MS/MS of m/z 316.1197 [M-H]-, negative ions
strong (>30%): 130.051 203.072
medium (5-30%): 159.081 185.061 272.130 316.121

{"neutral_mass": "317.1263", "candidate_formulas": "C9H21ClFN5O4 (+1.2 ppm), C17H19NO5 (+2.1 ppm), C9H23N3O7S (+4.1 ppm), C10H16FN7O4 (+6.9 ppm), C11H24ClNO7 (+9.0 ppm); 43 CHNOPSFCl formulas within 10 ppm", "formula": "C17H19NO5", "neutral_losses": "CO2 (carbon dioxide) to 272.130", "groups": "carboxylic acid, amide, benzene ring, morpholine, furan", "smiles": "Cc1cc2occ(CC(=O)N3CCOCC3C(=O)O)c2cc1C", "name": "4-[2-(5,6-dimethyl-1-benzofuran-3-yl)acetyl]morpholine-3-carboxylic acid", "instrument": "Bruker timsTOF Pro 2", "collision_energy": "20 eV", "ccs": "180.2"}
